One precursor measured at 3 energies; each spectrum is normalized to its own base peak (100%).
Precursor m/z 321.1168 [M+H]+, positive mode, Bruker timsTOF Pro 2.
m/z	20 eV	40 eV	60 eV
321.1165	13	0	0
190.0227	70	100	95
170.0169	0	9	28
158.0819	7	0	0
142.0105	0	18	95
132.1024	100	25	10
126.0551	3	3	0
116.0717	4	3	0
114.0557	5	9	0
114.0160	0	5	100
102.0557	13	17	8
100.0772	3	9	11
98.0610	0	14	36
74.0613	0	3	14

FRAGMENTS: 190.0227 C6H3F3N3O+; 132.1024 C6H14NO2+; 102.0557 C4H8NO2+; 100.0772 C5H10NO+; 98.0610 C5H8NO+; 74.0613 C3H8NO+
FORMULA: C12H15F3N4O3
SMILES: COCC1CN(C(=O)Nc2ccc(C(F)(F)F)nn2)CCO1
